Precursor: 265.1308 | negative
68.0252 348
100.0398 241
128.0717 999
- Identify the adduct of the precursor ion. [M-H]-
- So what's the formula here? C12H18N4O3
- Annotated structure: O=C(O)CN(C(=O)CCCn1cncn1)C1CCC1
- MS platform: Bruker timsTOF Pro 2
- Which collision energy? 40 eV
